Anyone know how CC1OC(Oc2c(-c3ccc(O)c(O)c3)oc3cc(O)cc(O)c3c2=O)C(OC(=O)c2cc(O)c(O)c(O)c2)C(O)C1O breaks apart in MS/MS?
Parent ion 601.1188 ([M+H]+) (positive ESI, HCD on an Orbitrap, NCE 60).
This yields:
79.018 3 C5H3O+
83.049 2 C5H7O+
125.023 2 C6H5O3+
143.034 6 C6H7O4+
153.018 100 C7H5O4+
303.051 2 C15H11O7+
